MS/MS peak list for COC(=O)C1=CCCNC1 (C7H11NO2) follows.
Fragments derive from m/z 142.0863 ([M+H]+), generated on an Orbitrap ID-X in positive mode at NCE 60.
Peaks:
```
#1 53.0383/100
#2 55.0540/9
#3 56.0493/8
#4 59.0486/41
#5 81.0331/13
```
